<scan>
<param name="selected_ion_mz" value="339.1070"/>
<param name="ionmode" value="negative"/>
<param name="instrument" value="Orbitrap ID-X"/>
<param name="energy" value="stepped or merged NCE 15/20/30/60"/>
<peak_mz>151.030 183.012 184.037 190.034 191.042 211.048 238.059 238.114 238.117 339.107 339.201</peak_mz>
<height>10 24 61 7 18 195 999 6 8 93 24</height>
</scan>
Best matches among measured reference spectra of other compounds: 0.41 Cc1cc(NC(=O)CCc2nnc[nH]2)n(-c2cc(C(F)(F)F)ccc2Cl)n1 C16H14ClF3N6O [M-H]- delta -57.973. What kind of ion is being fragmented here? [M-H]-. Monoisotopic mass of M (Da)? 340.1147. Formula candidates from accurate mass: C15H15F3N4O2 (-1.3 ppm), C12H22ClFN4O2S (+2.0 ppm), C18H22F2S2 (+3.5 ppm); 39 CHNOPSFCl formulas within 5 ppm. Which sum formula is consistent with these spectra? C15H15F3N4O2. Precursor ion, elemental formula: C15H14F3N4O2-. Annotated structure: CC(CO)NC(=O)Nc1cnc(-c2cccc(C(F)(F)F)c2)cn1.
